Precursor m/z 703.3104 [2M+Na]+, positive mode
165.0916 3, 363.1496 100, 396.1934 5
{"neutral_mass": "340.1598", "formula": "C17H22F2N2O3", "smiles": "FC1(F)CC12CCN(C(=O)NC(C)c1ccc(OC)cc1OC)C2", "name": "N-[(1R)-1-(2,4-dimethoxyphenyl)ethyl]-1,1-difluoro-5-azaspiro[2.4]heptane-5-carboxamide", "instrument": "Bruker timsTOF Pro 2", "collision_energy": "20/40/60 eV combined", "ccs": "254.6"}
